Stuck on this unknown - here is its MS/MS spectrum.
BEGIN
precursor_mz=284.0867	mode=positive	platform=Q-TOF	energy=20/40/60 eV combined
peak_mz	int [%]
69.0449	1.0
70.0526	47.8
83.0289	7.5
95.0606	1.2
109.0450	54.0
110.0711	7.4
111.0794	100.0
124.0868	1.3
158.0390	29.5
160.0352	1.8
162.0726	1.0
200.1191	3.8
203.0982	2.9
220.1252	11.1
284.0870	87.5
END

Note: [M+H]+ assumed; M = 284.0867 - 1.0073 = 283.0794 Da.
Taking C12H14FN3O2S from the 32 candidates at 10 ppm (+1.2 ppm error, RDBE 7).
Interpreting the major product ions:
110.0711 C5H8N3+, loss of C7H7FO2S
109.0450 C7H6F+, loss of C5H9N3O2S; fluorobenzyl
Proposed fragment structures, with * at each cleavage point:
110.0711 *Nc1c(C)n[nH]c1C
109.0450 *Cc1ccc(F)cc1
Answer: C12H14FN3O2S, Cc1n[nH]c(C)c1NS(=O)(=O)Cc1ccc(F)cc1
